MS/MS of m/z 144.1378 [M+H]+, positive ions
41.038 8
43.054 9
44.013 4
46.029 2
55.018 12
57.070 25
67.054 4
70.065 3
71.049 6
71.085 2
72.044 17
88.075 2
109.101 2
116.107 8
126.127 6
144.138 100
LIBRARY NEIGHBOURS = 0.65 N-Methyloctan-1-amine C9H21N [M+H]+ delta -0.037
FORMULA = C8H17NO
FRAGMENTS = 72.044 C3H6NO+, 57.070 C4H9+, 55.018 C3H3O+, 43.054 C3H7+, 41.038 C3H5+
GROUPS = amide
SMILES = CCCC(CCC)C(N)=O
NAME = Valpromide
INSTRUMENT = Orbitrap ID-X, MSn scans merged into one pseudo-MS2
COLLISION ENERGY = stepped or merged NCE 20/30/40/60
